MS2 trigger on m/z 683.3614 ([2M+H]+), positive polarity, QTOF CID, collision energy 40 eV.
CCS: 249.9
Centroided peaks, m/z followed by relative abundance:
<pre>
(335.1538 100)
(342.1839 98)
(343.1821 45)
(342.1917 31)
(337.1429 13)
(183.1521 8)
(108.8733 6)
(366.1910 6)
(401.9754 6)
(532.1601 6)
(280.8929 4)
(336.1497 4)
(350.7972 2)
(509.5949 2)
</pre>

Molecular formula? C16H27N3O3S
Fragmentation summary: 342.1839 C16H28N3O3S+
Name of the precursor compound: 4-[2-(2,4-dimethylpiperazin-1-yl)ethoxy]-N,N-dimethylbenzene-1-sulfonamide
Give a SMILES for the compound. CC1CN(C)CCN1CCOc1ccc(S(=O)(=O)N(C)C)cc1
